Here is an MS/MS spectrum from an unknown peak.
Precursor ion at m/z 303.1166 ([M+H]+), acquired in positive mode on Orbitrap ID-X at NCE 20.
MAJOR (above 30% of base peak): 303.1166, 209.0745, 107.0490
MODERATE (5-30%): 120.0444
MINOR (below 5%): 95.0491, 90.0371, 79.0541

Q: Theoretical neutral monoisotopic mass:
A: 302.1089
Q: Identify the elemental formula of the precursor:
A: C16H19N2O2S+
Q: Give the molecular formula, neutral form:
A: C16H18N2O2S
Q: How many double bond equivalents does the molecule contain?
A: 9
Q: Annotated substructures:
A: amide, thioether, pyridine, furan
Q: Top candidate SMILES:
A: O=C(Cc1cccnc1)N1CCSC(c2ccco2)CC1
